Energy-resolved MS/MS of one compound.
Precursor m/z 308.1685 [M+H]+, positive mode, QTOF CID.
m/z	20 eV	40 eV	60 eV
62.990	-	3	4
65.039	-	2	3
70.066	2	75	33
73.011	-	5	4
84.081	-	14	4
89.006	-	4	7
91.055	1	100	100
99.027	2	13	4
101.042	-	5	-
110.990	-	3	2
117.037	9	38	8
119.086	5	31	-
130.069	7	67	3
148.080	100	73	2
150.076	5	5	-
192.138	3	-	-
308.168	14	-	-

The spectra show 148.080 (C6H14NOS+) as the strongest signal at low energy, with 91.055 (C7H7+) taking its place at high energy.
1. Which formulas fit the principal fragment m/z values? 148.080 C6H14NOS+; 130.069 C6H12NS+; 119.086 C9H11+; 117.037 C5H9OS+; 99.027 C5H7S+; 91.055 C7H7+; 84.081 C5H10N+; 70.066 C4H8N+
2. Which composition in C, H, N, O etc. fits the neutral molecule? C17H25NO2S
3. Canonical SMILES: CCC(CC(=O)N(C)C1CCS(=O)CC1)c1ccccc1
